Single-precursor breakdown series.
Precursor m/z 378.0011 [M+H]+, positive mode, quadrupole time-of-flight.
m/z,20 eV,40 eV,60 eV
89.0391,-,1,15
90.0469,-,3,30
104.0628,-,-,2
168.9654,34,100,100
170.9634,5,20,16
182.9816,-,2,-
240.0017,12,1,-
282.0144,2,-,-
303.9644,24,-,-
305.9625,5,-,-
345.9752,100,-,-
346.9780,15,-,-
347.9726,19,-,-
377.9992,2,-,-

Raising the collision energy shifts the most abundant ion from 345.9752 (C12H13BrNO4S+) to 168.9654 (C7H6Br+).
What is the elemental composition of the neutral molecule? C13H16BrNO5S. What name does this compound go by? methyl 3-{2-[(3-bromophenyl)methanesulfonyl]acetamido}propanoate. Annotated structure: COC(=O)CCNC(=O)CS(=O)(=O)Cc1cccc(Br)c1.
